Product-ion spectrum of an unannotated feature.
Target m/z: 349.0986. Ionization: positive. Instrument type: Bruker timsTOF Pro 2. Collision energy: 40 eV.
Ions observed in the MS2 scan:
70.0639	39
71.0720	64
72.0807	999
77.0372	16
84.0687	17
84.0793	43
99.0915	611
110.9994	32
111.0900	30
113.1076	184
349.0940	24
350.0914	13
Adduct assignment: [M+H]+. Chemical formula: C14H21ClN2O4S. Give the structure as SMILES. CCN1CCN(S(=O)(=O)c2cc(OC)c(Cl)cc2OC)CC1.
